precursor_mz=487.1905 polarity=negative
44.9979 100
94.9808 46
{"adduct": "[M+HCOO]-", "formula": "C22H24F2N6O2", "precursor_ion": "C23H25F2N6O4-", "smiles": "CC(C)Oc1ccc(C(=O)N2CCN(Cc3nnnn3-c3ccc(F)c(F)c3)CC2)cc1", "instrument": "Orbitrap ID-X", "collision_energy": "NCE 15%"}
